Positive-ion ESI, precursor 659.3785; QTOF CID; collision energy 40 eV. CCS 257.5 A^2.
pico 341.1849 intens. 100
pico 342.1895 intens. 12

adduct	[2M+Na]+
formula	C18H26N2O3
